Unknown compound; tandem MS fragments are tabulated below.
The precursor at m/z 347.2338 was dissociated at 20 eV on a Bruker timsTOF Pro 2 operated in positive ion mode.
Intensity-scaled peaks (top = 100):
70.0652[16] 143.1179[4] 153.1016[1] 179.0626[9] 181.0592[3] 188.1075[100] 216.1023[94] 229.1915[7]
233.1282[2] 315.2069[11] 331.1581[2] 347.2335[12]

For [M+H]+ the neutral molecule weighs 347.2338 - 1.0073 = 346.2265.
Only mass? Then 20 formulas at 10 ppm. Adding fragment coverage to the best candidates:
C13H30N8OS +0.6 ppm, 51%
C20H30N2O3 +2.5 ppm, 94%
C10H28F2N8O3 +3.7 ppm, 83%
C15H31ClN6O +5.0 ppm, 52%
C17H32ClFN4 -9.9 ppm, 46%
Taking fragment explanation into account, C20H30N2O3 ranks highest (+2.5 ppm; RDBE 7).
Fragment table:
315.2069 C19H27N2O2+, loss of methanol (CH4O)
229.1915 C12H25N2O2+, loss of C8H6O
216.1023 C13H14NO2+, loss of C7H17NO
188.1075 C12H14NO+, loss of C8H17NO2
179.0626 C12H7N2+, loss of C8H24O3
143.1179 C7H15N2O+, loss of C13H16O2
70.0652 C4H8N+, loss of C16H23NO3; pyrrolinium (proline/pyrrolidine immonium)
Cleavage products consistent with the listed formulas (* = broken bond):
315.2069 *C(CNC(=O)C1CCCN1C(=O)Cc1ccccc1)C(C)(C)C
229.1915 *N1CCCC1C(=O)NCC(OC)C(C)(C)C
216.1023 *C(=O)C1CCCN1C(=O)Cc1ccccc1
188.1075 *C1CCCN1C(=O)Cc1ccccc1
Compound: N-(2-methoxy-3,3-dimethylbutyl)-1-(2-phenylacetyl)pyrrolidine-2-carboxamide. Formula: C20H30N2O3. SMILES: COC(CNC(=O)C1CCCN1C(=O)Cc1ccccc1)C(C)(C)C.
